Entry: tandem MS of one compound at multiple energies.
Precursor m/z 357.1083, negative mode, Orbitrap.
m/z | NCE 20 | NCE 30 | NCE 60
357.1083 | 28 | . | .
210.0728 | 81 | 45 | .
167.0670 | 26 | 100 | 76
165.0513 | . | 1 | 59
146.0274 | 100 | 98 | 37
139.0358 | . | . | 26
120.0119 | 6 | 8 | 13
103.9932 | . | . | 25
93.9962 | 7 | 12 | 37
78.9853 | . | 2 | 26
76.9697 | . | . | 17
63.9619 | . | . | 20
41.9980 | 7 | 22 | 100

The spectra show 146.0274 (C5H8NO2S-) as the strongest signal at low energy, with 41.9980 (CNO-) taking its place at high energy.
Anyone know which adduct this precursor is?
[M-H]-
Fragment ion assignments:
167.0670 C10H9F2-; 165.0513 C10H7F2-; 146.0274 C5H8NO2S-; 139.0358 C8H5F2-; 120.0119 C3H6NO2S-; 103.9932 C3H4O2S-; 93.9962 CH4NO2S-; 78.9853 CH3O2S-
Q: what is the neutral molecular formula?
C16H20F2N2O3S
Compound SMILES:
CC1(c2ccc(F)c(F)c2)CC1C(=O)NC1CC(NS(C)(=O)=O)C1
